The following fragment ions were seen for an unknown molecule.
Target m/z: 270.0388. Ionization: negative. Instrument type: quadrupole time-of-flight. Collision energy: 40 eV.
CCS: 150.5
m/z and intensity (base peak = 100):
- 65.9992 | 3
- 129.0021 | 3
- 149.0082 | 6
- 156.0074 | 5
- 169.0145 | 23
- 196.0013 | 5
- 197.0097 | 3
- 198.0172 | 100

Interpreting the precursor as [M-H]- gives M = 270.0388 + 1.0073, i.e. 271.0461 Da.
formula_candidates=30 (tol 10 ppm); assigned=C12H8F3NO3; error=+1.7 ppm; rdbe=8
How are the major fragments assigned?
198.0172 C9H3F3NO-, loss of C3H4O2
197.0097 C9H2F3NO-, loss of C3H5O2
196.0013 C9HF3NO-, loss of C3H6O2 (methyl acetate or propionic acid)
169.0145 C8H2F3N-, loss of C4H5O3
149.0082 C8HF2N-, loss of C4H6FO3
Fragment-to-structure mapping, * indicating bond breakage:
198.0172 *c1c[nH]c2c(F)c(F)c(F)cc2c1=O
197.0097 *c1c[nH]c2c(F)c(F)c(F)cc2c1=O
196.0013 *c1c[nH]c2c(F)c(F)c(F)cc2c1=O
Compound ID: ethyl 6,7,8-trifluoro-4-hydroxyquinoline-3-carboxylate; molecular formula C12H8F3NO3; SMILES c1(F)cc2c(=O)c(C(=O)OCC)c[nH]c2c(F)c1F
